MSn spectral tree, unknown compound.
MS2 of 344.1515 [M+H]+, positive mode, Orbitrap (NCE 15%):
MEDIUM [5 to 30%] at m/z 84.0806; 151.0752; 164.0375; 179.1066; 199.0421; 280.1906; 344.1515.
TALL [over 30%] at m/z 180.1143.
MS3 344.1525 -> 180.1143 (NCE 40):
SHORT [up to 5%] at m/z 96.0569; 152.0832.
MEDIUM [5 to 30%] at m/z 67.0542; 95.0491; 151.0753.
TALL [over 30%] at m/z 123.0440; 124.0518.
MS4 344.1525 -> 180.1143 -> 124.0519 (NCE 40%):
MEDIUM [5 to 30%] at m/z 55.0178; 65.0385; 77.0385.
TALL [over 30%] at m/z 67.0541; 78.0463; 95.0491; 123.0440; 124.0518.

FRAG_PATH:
C16H26NO5S+ -(C5H10NO3S)-> C11H16O2+ -(C4H8)-> C7H8O2+
{"formula": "C16H25NO5S", "smiles": "CCOc1cc(S(=O)(=O)NCC2CCCO2)c(OCC)cc1C"}
